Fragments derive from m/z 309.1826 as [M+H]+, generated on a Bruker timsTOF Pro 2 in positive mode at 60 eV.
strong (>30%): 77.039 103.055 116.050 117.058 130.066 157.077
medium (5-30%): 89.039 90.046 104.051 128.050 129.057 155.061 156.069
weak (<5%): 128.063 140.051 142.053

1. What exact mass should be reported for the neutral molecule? 308.1749
2. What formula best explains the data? C17H20N6
3. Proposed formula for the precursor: C17H21N6+
4. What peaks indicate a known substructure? 77.039 = phenyl
5. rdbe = 11
6. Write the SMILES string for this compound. Cc1nc2n(n1)CC(NCc1ccn(-c3ccccc3)n1)CC2
